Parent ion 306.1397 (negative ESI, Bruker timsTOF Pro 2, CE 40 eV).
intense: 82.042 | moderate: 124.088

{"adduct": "[M-H]-", "candidate_formulas": "C14H21N5OS (+1.0 ppm), C11H19F6N3 (-4.4 ppm), C19H18FN3 (-4.9 ppm), C13H26ClN3OS (-5.0 ppm), C8H21ClF3N7 (-9.5 ppm); 22 CHNOPSFCl formulas within 10 ppm", "formula": "C14H21N5OS", "fragments": "124.088 C6H10N3-, 82.042 C3H4N3-", "groups": "urea, pyrazole, thiazole", "smiles": "n1ccc(NC(=O)NCC(C)c2ncc(C)s2)n1CCC"}
